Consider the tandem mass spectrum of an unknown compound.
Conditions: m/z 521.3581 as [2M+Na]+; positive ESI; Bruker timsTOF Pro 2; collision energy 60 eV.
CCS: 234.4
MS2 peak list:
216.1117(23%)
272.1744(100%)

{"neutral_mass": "249.1841", "precursor_ion": "C28H46N6NaO2+", "fragments": "272.1744 C14H23N3NaO+, 216.1117 C10H15N3NaO+", "formula": "C14H23N3O", "groups": "amide; pyrazole", "name": "1-tert-butyl-3-cyclopropyl-N-ethyl-N-methyl-1H-pyrazole-5-carboxamide", "smiles": "c1c(C2CC2)nn(C(C)(C)C)c1C(=O)N(C)CC"}
